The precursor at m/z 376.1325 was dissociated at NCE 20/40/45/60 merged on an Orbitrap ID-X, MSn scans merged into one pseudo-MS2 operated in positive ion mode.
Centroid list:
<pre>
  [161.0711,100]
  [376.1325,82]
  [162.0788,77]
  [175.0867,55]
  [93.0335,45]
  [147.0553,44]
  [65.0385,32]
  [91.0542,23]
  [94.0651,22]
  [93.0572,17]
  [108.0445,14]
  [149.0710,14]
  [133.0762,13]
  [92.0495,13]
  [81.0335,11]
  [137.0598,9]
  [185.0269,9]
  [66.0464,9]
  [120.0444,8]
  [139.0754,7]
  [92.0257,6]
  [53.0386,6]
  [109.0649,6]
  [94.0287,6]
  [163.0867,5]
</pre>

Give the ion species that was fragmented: [M+H]+
Q: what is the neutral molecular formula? C18H21N3O4S
Predicted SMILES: COc1ccc(S(=O)(=O)NCCc2nc(-c3ccco3)cn2C)c(C)c1
